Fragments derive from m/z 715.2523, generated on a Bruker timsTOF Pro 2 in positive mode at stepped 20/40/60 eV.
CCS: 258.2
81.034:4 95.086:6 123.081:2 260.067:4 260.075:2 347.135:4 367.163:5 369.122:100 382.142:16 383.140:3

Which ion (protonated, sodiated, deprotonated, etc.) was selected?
[2M+Na]+
Formula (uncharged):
C18H19FN2O4
Assign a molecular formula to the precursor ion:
C36H38F2N4NaO8+
Functional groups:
amide, lactam, benzene ring, furan, aryl fluoride
Structure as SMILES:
O=C(NCCOc1ccc(F)cc1)C1CC(=O)N(Cc2ccco2)C1
